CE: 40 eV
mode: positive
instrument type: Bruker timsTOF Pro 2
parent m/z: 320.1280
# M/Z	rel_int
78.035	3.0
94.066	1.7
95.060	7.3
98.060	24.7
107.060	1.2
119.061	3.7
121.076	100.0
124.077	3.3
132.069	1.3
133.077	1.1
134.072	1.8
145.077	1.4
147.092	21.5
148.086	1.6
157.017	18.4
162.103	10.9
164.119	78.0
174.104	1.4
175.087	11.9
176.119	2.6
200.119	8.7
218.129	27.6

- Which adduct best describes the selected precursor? [M+H]+
- Mass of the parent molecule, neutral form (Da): 319.1200
- Looking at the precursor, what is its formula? C15H19ClN5O+
- Mass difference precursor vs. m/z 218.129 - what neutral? C3H3ClN2
- Composition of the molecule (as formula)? C15H18ClN5O
- What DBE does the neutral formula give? 9
- Which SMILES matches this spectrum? C1CN(c2ccccn2)CCN1C(=O)CCn1cc(Cl)cn1
